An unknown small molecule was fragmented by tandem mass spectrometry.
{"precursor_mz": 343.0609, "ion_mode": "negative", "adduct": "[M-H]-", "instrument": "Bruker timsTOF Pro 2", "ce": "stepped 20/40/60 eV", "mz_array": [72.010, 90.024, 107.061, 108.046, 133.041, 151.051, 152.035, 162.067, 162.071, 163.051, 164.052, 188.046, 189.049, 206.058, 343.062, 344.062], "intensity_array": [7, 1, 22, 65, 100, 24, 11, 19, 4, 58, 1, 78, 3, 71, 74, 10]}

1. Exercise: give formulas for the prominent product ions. 163.051 C8H7N2O2-; 151.051 C7H7N2O2-; 133.041 C7H5N2O-; 108.046 C6H6NO-; 107.061 C6H7N2-
2. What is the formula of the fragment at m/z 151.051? C7H7N2O2-
3. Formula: C16H13ClN4O3
4. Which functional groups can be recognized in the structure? amide, benzene ring, pyridine, aryl chloride
5. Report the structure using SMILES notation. Cc1ccc(C(=O)NCc2nc(-c3ccc(Cl)cc3)no2)c(=O)[nH]1
